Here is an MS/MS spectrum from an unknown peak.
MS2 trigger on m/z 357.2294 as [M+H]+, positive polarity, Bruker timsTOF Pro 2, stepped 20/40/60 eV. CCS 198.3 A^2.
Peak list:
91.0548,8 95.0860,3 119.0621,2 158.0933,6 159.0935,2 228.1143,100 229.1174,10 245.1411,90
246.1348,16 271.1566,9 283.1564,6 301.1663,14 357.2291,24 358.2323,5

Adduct [M+H]+ -> M = 357.2294 - 1.0073 = 356.2221 Da
formula_candidates=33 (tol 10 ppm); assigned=C20H28N4O2; error=+2.5 ppm; rdbe=9
Observed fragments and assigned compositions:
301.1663 C16H21N4O2+, loss of C4H8
283.1564 C16H19N4O+, loss of C4H10O
271.1566 C15H19N4O+, loss of C5H10O
245.1411 C13H17N4O+, loss of C7H12O
228.1143 C13H14N3O+, loss of C7H15NO
95.0860 C7H11+, loss of C13H18N4O2
91.0548 C7H7+, loss of C13H22N4O2; benzyl/tropylium
Result: N-(2,2-dimethyloxan-4-yl)-5-methyl-1-[2-(propan-2-yl)phenyl]-1H-1,2,4-triazole-3-carboxamide | C20H28N4O2 | Cc1nc(C(=O)NC2CCOC(C)(C)C2)nn1-c1ccccc1C(C)C
